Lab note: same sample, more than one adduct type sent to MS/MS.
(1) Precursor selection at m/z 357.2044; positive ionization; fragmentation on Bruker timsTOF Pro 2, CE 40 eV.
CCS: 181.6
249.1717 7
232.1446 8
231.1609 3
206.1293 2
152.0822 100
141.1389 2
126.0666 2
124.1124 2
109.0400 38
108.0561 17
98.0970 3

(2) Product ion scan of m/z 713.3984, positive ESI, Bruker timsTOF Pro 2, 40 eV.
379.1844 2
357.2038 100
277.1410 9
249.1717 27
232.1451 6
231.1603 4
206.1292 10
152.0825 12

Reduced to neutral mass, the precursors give 356.1971 from 357.2044 as [M+H]+, 356.1956 from 713.3984 as [2M+H]+.
Formula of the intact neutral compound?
C18H24N6O2
Give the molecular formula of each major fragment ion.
from the [M+H]+ precursor, 249.1717 C13H21N4O+; 232.1446 C13H18N3O+; 152.0822 C7H10N3O+; 109.0400 C5H5N2O+; 108.0561 C5H6N3+
Can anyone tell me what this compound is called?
(4aR,8aR)-1,4-bis(4-methyl-1H-pyrazole-3-carbonyl)-decahydroquinoxaline
Structure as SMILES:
Cc1cn[nH]c1C(=O)N1CCN(C(=O)c2[nH]ncc2C)C2CCCCC21
